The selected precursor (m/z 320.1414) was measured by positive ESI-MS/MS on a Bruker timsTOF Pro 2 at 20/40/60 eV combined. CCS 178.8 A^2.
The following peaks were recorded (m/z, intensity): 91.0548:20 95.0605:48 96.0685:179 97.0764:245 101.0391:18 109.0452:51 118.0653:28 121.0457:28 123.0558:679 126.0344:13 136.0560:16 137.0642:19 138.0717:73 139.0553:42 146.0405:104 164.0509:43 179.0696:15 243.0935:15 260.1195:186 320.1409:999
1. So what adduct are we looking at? [M+H]+
2. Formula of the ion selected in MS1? C16H19FN3O3+
3. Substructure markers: 109.0452 = fluorobenzyl
4. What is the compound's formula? C16H18FN3O3
5. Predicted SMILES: COC(=O)C(Cc1ccc(F)cc1)NC(=O)c1cnn(C)c1C
